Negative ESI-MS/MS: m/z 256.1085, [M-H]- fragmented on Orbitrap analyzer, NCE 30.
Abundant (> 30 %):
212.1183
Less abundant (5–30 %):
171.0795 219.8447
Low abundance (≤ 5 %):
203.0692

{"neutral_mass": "257.1164", "candidate_formulas": "C11H19ClF3N (-0.1 ppm), C9H16ClN7 (+0.8 ppm), C14H15N3O2 (-2.5 ppm), C9H15F4N3O (+2.5 ppm); 6 CHNOPSFCl formulas within 5 ppm", "formula": "C14H15N3O2", "fragments": "212.1183 C13H14N3-, 171.0795 C10H9N3-", "neutral_losses": "CO2 (carbon dioxide) to 212.1183", "smiles": "Cc1cccc(-c2nnc3n2CC(C(=O)O)CC3)c1"}
